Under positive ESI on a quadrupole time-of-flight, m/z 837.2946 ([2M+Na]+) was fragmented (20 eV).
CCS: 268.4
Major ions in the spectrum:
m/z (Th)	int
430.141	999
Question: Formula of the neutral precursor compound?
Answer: C19H25N3O5S
